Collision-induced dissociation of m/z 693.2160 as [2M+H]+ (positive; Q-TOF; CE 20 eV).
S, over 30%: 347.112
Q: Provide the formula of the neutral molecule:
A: C17H13F3N4O
Q: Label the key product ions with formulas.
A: 347.112 C17H14F3N4O+
Q: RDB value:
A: 12
